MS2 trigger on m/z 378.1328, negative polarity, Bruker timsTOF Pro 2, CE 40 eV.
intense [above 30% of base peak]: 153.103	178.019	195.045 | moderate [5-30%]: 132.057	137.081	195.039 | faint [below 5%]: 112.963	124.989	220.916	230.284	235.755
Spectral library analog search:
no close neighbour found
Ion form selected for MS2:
[M+HCOO]-
Determine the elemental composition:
C16H20ClN5O
Peak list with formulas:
178.019 C8H5ClN3-, 153.103 C8H13N2O-, 132.057 C7H6N3-
Any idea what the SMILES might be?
CC1CC=CCC1NC(=O)NCCc1cnc2c(Cl)cnn2c1
